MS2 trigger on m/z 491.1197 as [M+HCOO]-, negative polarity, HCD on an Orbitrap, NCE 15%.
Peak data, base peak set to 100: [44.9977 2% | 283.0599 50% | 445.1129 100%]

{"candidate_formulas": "C14H24ClFN4O9 (-0.2 ppm), C22H22O10 (+0.4 ppm), C15H27F5O5S2 (-1.1 ppm), C13H19ClF4N8O3 (+2.3 ppm), C18H21F3N4O4S (-4.6 ppm); 157 CHNOPSFCl formulas within 5 ppm", "formula": "C22H22O10", "fragments": "445.1129 C22H21O10-; 283.0599 C16H11O5-", "smiles": "COc1c(OC2OC(CO)C(O)C(O)C2O)cc2oc(-c3ccccc3)cc(=O)c2c1O", "name": "Oroxylin 7-O-glucoside"}
